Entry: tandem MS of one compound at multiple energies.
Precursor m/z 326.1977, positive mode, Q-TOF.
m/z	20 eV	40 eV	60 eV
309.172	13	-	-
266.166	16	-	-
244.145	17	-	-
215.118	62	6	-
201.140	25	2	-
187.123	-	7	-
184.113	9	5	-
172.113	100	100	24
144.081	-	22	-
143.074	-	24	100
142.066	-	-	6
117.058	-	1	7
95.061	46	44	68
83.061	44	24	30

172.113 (C12H14N+) dominates at low energy and 143.074 (C10H9N+) at high energy.
ADDUCT: [M+H]+
FRAGMENTS: 309.172 C18H21N4O+, 244.145 C14H18N3O+, 215.118 C13H15N2O+, 172.113 C12H14N+, 144.081 C10H10N+, 143.074 C10H9N+, 95.061 C5H7N2+, 83.061 C4H7N2+
FORMULA: C18H23N5O
SMILES: CCc1cccc2c(CCNC(=O)NCc3cnn(C)c3)c[nH]c12
